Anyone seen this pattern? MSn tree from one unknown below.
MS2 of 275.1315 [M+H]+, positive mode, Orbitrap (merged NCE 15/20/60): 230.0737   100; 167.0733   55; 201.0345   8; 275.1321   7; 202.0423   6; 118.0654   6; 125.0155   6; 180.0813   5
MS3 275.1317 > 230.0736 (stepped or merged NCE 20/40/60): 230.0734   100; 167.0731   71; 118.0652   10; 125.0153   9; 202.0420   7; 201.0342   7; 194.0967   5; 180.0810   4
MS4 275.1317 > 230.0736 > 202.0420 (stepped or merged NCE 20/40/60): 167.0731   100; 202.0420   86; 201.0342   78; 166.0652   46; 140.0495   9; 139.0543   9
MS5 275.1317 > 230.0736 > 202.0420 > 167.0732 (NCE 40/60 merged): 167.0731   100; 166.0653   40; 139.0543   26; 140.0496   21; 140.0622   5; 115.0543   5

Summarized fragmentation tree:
C16H20ClN2+ -(C2H7N)-> C14H13ClN+ -(C2H4)-> C12H9ClN+ -(Cl)-> C12H9N+
What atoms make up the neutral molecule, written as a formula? C16H19ClN2
What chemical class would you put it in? Organoheterocyclic compounds > Pyridines and derivatives > Pheniramines
Top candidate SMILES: CN(C)CCC(c1ccc(Cl)cc1)c1ccccn1
Molecule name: Dexchlorpheniramine
